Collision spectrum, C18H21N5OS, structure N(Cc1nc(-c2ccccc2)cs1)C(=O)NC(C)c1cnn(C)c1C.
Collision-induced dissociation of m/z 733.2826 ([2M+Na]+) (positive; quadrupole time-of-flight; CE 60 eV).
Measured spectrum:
w, <5%: 123.093 213.046. m, 5-30%: 239.025. s, >30%: 256.053 378.137.
CCS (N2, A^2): 256.1
